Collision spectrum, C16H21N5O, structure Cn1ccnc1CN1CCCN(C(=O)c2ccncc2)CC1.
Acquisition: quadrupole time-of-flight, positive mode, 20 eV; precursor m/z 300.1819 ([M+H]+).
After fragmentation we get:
95.0609 / 98 (C5H7N2+) | 175.0868 / 11 (C10H11N2O+) |
218.1290 / 25 (C12H16N3O+) | 300.1821 / 100 (C16H22N5O+)
